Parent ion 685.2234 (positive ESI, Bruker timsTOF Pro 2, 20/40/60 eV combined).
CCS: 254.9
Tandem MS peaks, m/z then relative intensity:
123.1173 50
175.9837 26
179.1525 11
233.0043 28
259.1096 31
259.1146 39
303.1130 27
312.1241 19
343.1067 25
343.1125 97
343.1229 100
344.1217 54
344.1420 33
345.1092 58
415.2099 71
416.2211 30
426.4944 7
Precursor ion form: [2M+H]+. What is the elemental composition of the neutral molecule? C15H22N2O3S2. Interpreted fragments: 259.1096 C11H19N2O3S+, 233.0043 C7H9N2O3S2+, 123.1173 C9H15+. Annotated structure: C1CN(C(=O)CNS(=O)(=O)c2cccs2)CC=C1C(C)(C)C.
